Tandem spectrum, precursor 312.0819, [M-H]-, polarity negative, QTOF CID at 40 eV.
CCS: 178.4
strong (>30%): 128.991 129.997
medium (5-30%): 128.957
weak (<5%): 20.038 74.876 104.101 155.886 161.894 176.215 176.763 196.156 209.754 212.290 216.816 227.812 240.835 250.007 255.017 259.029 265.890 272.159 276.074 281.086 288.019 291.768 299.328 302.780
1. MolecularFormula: C15H17ClFNO3
2. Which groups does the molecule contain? carboxylic acid; amide; benzene ring; piperidine; aryl fluoride; aryl chloride
3. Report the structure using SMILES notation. O=C(c1cc(Cl)ccc1F)N1CCCC(CCC(=O)O)C1
